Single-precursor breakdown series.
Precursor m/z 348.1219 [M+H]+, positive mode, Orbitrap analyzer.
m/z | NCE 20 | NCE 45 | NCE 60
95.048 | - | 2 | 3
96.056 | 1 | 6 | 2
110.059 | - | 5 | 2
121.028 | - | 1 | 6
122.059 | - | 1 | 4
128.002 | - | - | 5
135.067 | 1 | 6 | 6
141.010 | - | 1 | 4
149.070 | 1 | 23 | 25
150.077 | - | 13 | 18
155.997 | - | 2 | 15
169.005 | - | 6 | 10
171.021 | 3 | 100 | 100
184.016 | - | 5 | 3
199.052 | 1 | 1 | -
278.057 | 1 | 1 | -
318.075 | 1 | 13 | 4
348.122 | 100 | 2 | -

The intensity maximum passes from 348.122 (C16H19ClN5O2+) at low energy to 171.021 (C8H8ClO2+) at high energy.
Fragments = 318.075 C14H13ClN5O2+, 171.021 C8H8ClO2+, 169.005 C8H6ClO2+, 155.997 C7H5ClO2+, 150.077 C6H8N5+, 149.070 C6H7N5+
Formula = C16H18ClN5O2
Smiles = CCOc1c(Cl)cc(CNc2ccc3nc(C)nn3n2)cc1OC
Name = N-[(3-chloro-4-ethoxy-5-methoxyphenyl)methyl]-2-methyl-[1,2,4]triazolo[1,5-b]pyridazin-6-amine
